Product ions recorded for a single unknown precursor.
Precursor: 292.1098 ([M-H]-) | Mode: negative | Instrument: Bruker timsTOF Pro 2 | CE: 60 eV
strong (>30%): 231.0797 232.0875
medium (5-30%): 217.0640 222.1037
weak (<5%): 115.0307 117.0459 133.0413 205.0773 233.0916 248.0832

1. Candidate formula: C17H15N3O2
2. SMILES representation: CC(=O)Nc1cc(C)ccc1-c1nc2ccccc2nc1O
